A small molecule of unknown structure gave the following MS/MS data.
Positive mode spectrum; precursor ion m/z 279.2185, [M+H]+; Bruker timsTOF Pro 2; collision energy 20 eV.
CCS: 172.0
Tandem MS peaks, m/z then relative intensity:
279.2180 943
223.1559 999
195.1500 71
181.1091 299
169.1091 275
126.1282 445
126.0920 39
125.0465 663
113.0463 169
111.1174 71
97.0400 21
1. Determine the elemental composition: C15H26N4O
2. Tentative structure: C1(C)(C)C(CNC(=O)c2cn(C(C)(C)C)nn2)C1(C)C
